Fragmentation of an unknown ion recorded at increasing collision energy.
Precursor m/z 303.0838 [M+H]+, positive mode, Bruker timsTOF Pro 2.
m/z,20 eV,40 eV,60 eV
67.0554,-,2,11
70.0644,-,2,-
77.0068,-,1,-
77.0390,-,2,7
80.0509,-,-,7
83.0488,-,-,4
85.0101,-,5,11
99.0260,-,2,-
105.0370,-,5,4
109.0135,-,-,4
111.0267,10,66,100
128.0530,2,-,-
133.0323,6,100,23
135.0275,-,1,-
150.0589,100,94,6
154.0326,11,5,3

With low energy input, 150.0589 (C5H12NO2S+) is the prominent product ion; with high energy input, 111.0267 (C6H7S+) is.
Question: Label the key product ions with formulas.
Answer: 154.0326 C7H8NOS+; 150.0589 C5H12NO2S+; 133.0323 C5H9O2S+; 111.0267 C6H7S+; 85.0101 C4H5S+; 67.0554 C5H7+
Question: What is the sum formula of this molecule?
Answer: C12H18N2O3S2
Question: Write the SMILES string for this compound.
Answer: O=C(NCCc1cccs1)NC1CCCS(=O)(=O)C1
Question: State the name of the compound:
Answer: 1-(1,1-dioxo-1lambda6-thian-3-yl)-3-[2-(thiophen-2-yl)ethyl]urea
